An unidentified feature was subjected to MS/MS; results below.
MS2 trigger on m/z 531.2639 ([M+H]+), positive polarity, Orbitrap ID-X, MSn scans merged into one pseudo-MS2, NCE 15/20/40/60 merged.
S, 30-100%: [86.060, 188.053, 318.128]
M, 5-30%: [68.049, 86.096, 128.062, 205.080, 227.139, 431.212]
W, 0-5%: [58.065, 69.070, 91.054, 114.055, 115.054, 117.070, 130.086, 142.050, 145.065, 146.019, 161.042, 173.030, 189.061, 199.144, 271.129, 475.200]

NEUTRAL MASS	530.2563
PRECURSOR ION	C27H39N4O5S+
FRAGMENTS	431.212 C22H31N4O3S+, 188.053 C11H10NS+, 86.096 C5H12N+, 86.060 C4H8NO+, 68.049 C4H6N+
NEUTRAL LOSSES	C5H8O2 (a Boc group, as isobutene + CO2) to 431.212
DIAGNOSTIC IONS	91.054 = benzyl/tropylium
FORMULA	C27H38N4O5S
RDBE	11
GROUPS	amide; alcohol; carbamate; benzene ring; pyrrolidine; thiazole
SMILES	Cc1ncsc1-c1ccc(CNC(=O)C2CC(O)CN2C(=O)C(NC(=O)OC(C)(C)C)C(C)(C)C)cc1
NAME	(S,R,S)-AHPC-Boc
